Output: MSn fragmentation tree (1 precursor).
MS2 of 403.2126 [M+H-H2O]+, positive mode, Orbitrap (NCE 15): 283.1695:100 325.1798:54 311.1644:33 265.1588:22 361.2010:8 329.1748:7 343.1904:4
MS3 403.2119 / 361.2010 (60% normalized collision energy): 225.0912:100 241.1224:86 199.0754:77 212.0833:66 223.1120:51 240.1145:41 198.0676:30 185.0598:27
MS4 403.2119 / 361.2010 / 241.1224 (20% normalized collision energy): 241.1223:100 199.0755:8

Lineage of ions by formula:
C23H31O6+, minus C2H2O gives C21H29O5+, minus C5H12O3 gives C16H17O2+
{"formula": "C23H32O7", "class": "Diterpenoids", "smiles": "COC(=O)C1(C)CCC(O)C2(C)c3cc(O)c(C(C)C)cc3C(O)C(OC(C)=O)C12"}
